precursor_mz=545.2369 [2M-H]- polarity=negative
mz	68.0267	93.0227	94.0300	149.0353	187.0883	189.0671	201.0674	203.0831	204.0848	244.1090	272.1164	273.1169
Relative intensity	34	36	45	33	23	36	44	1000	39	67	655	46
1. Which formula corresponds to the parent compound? C13H15N5O2
2. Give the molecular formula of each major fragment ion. 272.1164 C13H14N5O2-, 203.0831 C11H11N2O2-, 94.0300 C5H4NO-
3. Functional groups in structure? amide; pyridine; pyrrolidine
4. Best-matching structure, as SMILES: O=C(c1cncc(O)c1)N1CCCC1Cn1ccnn1
5. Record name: 5-[(2S)-2-[(1H-1,2,3-triazol-1-yl)methyl]pyrrolidine-1-carbonyl]pyridin-3-ol
6. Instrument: Bruker timsTOF Pro 2
7. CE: 60 eV
8. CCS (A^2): 223.5
